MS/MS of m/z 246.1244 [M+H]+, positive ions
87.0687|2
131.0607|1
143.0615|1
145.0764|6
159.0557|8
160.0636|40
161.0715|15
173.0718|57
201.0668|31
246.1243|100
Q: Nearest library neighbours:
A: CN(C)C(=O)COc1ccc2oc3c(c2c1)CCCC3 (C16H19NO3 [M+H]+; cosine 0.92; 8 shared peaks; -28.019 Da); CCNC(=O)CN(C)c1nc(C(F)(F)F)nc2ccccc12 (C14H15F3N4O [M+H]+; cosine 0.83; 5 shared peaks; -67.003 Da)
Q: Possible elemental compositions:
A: C10H16FN3O3 (-1.8 ppm), C13H15N3O2 (+2.8 ppm), C12H20ClNO2 (-4.6 ppm), C8H15F4N3O (+8.2 ppm); 10 CHNOPSFCl formulas within 10 ppm
Q: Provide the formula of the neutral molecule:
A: C13H15N3O2
Q: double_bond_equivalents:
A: 8
Q: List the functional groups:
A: amide, benzene ring, pyrazole
Q: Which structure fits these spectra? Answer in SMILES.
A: CCNC(=O)COc1ccc(-n2cccn2)cc1
Q: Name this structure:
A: N-ethyl-2-[4-(1H-pyrazol-1-yl)phenoxy]acetamide
Q: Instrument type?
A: Bruker timsTOF Pro 2
Q: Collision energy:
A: 20 eV
Q: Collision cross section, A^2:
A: 162.1
